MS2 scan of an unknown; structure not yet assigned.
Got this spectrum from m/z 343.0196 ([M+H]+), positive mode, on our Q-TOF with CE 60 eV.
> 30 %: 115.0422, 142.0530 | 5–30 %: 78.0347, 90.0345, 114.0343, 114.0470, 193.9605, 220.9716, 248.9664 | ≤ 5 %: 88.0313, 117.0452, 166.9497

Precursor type [M+H]+; M(neutral) = 343.0196 - 1.0073 = 342.0123 Da.
The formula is C15H11BrN4O (+2.0 ppm, RDBE 12).
Proposed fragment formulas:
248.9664 C10H6BrN2O+, loss of C5H6N2
220.9716 C9H6BrN2+, loss of C6H6N2O
142.0530 C9H6N2+, loss of C6H6BrN2O
90.0345 C6H4N+, loss of C9H8BrN3O
78.0347 C5H4N+, loss of C10H8BrN3O
Portions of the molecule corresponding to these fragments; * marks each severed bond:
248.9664 *C(=O)c1ccc(-n2cc(Br)cn2)cc1
220.9716 *c1ccc(-n2cc(Br)cn2)cc1
142.0530 *c1ccc(-n2cc(*)cn2)cc1
78.0347 *c1ccccn1
The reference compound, O=C(Nc1ccccn1)c1ccc(-n2cc(Br)cn2)cc1, has the formula C15H11BrN4O.
